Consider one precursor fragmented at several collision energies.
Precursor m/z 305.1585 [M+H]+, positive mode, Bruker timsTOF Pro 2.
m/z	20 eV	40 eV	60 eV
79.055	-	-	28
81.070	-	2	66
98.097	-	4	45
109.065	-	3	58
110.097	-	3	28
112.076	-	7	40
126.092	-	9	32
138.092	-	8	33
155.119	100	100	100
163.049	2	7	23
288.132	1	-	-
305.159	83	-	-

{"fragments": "163.049 C6H6F3N2+, 155.119 C8H15N2O+, 138.092 C8H12NO+, 126.092 C7H12NO+, 112.076 C6H10NO+, 110.097 C7H12N+, 109.065 C7H9O+, 98.097 C6H12N+", "formula": "C13H19F3N4O", "name": "6-methyl-1-{[1-(2,2,2-trifluoroethyl)-1H-imidazol-2-yl]methyl}piperidine-3-carboxamide", "smiles": "FC(F)(F)Cn1ccnc1CN1CC(C(N)=O)CCC1C"}
